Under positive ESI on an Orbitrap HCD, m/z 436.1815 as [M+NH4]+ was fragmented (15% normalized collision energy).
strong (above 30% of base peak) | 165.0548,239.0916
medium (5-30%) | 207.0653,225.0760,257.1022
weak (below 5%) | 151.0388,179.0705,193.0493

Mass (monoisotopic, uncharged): 418.1475. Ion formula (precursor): C18H30NO11+. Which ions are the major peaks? 257.1022 C12H17O6+, 239.0916 C12H15O5+, 225.0760 C11H13O5+, 207.0653 C11H11O4+, 165.0548 C9H9O3+. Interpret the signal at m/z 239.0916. C12H15O5+. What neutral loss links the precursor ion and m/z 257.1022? C6H13NO5. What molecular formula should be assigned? C18H26O11. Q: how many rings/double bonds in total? 6. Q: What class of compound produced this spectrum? Lipids and lipid-like molecules > Prenol lipids > Terpene glycosides. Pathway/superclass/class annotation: Terpenoids; Monoterpenoids; Secoiridoid monoterpenoids. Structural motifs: ester; alcohol; methoxy; glycoside. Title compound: oleoside dimethyl ester. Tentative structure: CC=C1C(OC2OC(CO)C(O)C(O)C2O)OC=C(C(=O)OC)C1CC(=O)OC.
